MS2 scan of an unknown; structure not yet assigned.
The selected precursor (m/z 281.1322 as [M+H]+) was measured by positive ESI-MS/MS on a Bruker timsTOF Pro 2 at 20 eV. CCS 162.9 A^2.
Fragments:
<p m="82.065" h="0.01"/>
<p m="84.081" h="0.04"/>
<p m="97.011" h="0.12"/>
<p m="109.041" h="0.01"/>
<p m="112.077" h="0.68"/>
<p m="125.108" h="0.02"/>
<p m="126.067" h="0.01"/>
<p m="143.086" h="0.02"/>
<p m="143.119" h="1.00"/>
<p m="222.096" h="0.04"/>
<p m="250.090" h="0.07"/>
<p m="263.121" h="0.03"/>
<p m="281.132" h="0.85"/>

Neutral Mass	280.1245
Fragments	250.090 C13H16NO2S+; 222.096 C12H16NOS+; 143.119 C7H15N2O+; 112.077 C6H10NO+; 97.011 C5H5S+; 84.081 C5H10N+
Formula	C14H20N2O2S
Smiles	CNC(=O)C1CCN(C(=O)CCc2cccs2)CC1
